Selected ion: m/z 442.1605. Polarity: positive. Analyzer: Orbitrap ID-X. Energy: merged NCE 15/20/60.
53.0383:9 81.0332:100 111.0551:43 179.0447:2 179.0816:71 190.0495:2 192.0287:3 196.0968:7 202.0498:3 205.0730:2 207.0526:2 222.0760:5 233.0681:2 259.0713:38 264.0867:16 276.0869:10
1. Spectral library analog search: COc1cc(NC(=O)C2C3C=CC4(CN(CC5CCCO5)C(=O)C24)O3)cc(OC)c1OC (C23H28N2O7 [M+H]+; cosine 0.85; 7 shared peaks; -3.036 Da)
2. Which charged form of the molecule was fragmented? [M+H]+
3. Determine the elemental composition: C22H23N3O7
4. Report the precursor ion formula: C22H24N3O7+
5. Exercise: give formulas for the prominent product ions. 264.0867 C13H14NO5+; 259.0713 C13H11N2O4+; 179.0816 C9H11N2O2+; 111.0551 C5H7N2O+; 81.0332 C5H5O+
6. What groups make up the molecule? amide, lactam, methoxy, benzene ring
7. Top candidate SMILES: COc1cc(NC(=O)C2C3C=CC4(CN(c5cc(C)on5)C(=O)C24)O3)cc(OC)c1OC
